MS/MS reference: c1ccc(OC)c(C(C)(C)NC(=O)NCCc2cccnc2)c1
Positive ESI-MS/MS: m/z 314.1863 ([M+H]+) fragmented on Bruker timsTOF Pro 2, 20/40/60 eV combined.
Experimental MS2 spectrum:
149.0965 (999), 121.0652 (613), 91.0544 (371), 166.0980 (361), 106.0653 (236), 149.0714 (139), 93.0576 (64), 314.1871 (43)
Collision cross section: 165.9
